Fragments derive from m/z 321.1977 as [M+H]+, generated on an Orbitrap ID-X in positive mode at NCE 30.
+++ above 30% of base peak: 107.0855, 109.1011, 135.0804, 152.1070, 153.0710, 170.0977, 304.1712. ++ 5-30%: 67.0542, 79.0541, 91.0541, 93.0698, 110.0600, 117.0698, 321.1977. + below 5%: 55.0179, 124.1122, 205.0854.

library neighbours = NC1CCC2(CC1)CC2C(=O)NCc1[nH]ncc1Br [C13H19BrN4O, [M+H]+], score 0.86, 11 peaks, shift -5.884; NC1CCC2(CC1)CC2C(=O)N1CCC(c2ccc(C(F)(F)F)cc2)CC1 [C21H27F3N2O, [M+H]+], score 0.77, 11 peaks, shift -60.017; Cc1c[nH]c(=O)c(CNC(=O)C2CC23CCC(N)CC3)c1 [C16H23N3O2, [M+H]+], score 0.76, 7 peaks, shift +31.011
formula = C18H25FN2O2
fragments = 170.0977 C9H13FNO+; 153.0710 C9H10FO+; 135.0804 C9H11O+; 109.1011 C8H13+; 107.0855 C8H11+
diagnostic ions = 91.0541 = benzyl/tropylium
groups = amide; methoxy; primary amine; benzene ring; aryl fluoride
smiles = COc1ccc(F)cc1CCNC(=O)C1CC12CCC(N)CC2
